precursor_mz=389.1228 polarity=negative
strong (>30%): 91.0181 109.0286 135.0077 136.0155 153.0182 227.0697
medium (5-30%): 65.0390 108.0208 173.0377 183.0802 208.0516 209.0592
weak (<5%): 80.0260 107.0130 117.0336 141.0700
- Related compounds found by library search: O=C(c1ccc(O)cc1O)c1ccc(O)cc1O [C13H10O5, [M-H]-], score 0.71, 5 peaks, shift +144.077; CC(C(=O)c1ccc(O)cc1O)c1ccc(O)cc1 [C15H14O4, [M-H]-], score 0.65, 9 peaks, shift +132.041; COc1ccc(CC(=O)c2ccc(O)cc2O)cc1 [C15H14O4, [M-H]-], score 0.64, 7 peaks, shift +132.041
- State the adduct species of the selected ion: [M-H]-
- Formula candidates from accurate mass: C10H24Cl2N8O4 (+0.8 ppm), C11H19ClF4N8O (-1.5 ppm), C12H17F3N10S (-2.5 ppm), C20H22O8 (-3.6 ppm); 72 CHNOPSFCl formulas within 5 ppm
- What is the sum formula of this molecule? C20H22O8
- Annotate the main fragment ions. 227.0697 C14H11O3-, 136.0155 C7H4O3-, 135.0077 C7H3O3-, 109.0286 C6H5O2-, 91.0181 C6H3O-
- Inferred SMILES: O=C(Cc1ccccc1)c1ccc(OC2OC(CO)C(O)C(O)C2O)cc1O
- Instrument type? Orbitrap ID-X
- Energy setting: NCE 60%
